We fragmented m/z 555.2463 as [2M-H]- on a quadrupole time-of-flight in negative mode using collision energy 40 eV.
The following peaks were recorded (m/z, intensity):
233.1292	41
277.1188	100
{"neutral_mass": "278.1267", "formula": "C14H18N2O4", "rdbe": "7", "name": "4-({[(oxan-3-yl)carbamoyl]amino}methyl)benzoic acid", "smiles": "O=C(NCc1ccc(C(=O)O)cc1)NC1CCCOC1"}
